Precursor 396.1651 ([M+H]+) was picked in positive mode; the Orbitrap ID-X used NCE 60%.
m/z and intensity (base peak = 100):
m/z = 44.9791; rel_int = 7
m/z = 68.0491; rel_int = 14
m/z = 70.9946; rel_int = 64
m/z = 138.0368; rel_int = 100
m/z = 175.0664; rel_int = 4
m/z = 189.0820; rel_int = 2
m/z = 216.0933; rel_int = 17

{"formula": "C21H22FN5S", "precursor_ion": "C21H23FN5S+", "rdbe": "13", "smiles": "Fc1c(-c2ccccc2)ncnc1N1CCN(Cc2csc(C3CC3)n2)CC1"}
